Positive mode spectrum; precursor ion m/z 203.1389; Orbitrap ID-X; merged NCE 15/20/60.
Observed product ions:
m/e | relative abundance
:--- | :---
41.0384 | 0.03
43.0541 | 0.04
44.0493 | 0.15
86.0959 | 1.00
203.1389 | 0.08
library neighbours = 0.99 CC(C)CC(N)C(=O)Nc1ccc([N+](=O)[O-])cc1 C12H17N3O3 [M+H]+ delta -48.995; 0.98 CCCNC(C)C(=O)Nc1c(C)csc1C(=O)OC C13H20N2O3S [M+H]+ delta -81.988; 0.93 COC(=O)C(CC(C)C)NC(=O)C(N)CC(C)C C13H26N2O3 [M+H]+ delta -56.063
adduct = [M+H]+
formula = C9H18N2O3
fragments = 86.0959 C5H12N+, 44.0493 C2H6N+, 43.0541 C3H7+
diagnostic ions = 86.0959 = leucine/isoleucine immonium
smiles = CC(C)CC(N)C(=O)NC(C)C(=O)O
name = L-Leucyl-L-alanine
